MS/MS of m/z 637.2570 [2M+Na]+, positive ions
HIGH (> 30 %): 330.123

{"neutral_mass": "307.1332", "formula": "C15H18FN3O3", "precursor_ion": "C30H36F2N6NaO6+", "instrument": "Bruker timsTOF Pro 2", "collision_energy": "20 eV", "ccs": "249.3"}
